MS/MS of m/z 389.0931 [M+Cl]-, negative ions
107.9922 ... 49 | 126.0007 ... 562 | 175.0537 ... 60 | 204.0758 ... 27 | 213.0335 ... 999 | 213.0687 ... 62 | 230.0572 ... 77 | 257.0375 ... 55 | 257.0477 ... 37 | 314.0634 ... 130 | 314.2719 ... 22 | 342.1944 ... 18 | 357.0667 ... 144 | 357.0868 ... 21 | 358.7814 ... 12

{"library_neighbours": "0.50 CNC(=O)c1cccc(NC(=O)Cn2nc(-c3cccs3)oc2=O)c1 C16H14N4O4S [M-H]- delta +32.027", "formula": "C16H22N2O5S", "fragments": "213.0335 C8H9N2O3S-", "rdbe": "7", "smiles": "Cc1ccc(C(=O)NC2CCC(C(=O)O)CC2)cc1NS(C)(=O)=O", "instrument": "Bruker timsTOF Pro 2", "collision_energy": "20 eV", "ccs": "198.1"}
